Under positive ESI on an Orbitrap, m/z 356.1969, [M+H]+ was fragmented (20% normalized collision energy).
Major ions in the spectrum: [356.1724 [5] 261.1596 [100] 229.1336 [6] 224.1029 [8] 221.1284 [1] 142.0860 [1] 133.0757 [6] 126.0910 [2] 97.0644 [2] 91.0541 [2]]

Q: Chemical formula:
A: C20H25N3O3
Q: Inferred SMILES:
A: N(Cc1ccccc1)C(=O)CN1CC(OC)CC1COc1cccnc1
